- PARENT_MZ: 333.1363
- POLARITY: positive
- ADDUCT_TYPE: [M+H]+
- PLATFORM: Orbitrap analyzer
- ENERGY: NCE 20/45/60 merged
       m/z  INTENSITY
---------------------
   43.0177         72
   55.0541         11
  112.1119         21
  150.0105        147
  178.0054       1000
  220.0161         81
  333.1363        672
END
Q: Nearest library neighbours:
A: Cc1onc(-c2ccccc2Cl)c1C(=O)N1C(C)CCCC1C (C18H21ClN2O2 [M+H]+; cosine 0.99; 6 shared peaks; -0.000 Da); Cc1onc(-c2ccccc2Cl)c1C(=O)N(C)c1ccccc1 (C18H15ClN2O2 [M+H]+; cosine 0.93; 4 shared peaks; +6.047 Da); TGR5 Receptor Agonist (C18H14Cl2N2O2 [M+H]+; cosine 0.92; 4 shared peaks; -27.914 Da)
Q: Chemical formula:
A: C18H21ClN2O2
Q: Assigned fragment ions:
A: 220.0161 C11H7ClNO2+, 178.0054 C9H5ClNO+, 150.0105 C8H5ClN+
Q: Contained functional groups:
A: amide, benzene ring, piperidine, aryl chloride
Q: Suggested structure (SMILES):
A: Cc1onc(-c2ccccc2Cl)c1C(=O)N1CC(C)CC(C)C1
